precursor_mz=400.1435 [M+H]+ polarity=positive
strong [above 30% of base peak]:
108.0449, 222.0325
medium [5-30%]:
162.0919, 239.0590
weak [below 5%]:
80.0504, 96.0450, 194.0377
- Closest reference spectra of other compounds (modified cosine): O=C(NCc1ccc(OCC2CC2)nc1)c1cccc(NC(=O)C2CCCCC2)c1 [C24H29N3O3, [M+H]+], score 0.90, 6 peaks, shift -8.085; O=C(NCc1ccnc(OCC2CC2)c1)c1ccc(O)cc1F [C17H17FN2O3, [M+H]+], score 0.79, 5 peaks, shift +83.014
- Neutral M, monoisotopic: 399.1350
- Which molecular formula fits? C21H22ClN3O3
- Give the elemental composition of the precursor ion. C21H23ClN3O3+
- Annotate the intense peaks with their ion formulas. 239.0590 C11H12ClN2O2+; 222.0325 C11H9ClNO2+; 194.0377 C10H9ClNO+; 162.0919 C10H12NO+; 108.0449 C6H6NO+; 96.0450 C5H6NO+; 80.0504 C5H6N+
- What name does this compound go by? 2-chloro-N-{[6-(cyclopropylmethoxy)pyridin-3-yl]methyl}-5-(2-oxopyrrolidin-1-yl)benzamide
- What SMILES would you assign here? O=C(NCc1ccc(OCC2CC2)nc1)c1cc(N2CCCC2=O)ccc1Cl
- Instrument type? Bruker timsTOF Pro 2
- CE: 40 eV
- Collision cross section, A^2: 193.8
